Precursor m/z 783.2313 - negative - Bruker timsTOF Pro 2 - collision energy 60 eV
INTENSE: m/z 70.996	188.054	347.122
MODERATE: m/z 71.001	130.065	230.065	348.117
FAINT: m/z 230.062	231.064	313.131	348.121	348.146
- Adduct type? [2M-H]-
- Candidate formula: C22H20N2O3S
- Which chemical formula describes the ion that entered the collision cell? C44H39N4O6S2-
- Peak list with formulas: 230.065 C13H12NOS-; 188.054 C11H10NS-; 130.065 C9H8N-
- How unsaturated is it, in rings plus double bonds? 14
- Which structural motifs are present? carboxylic acid; amide; benzene ring; thiazole
- Assigned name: 2-[2-(2-benzyl-1,3-thiazol-4-yl)acetyl]-1,2,3,4-tetrahydroisoquinoline-4-carboxylic acid
- Proposed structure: O=C(O)C1CN(C(=O)Cc2csc(Cc3ccccc3)n2)Cc2ccccc21
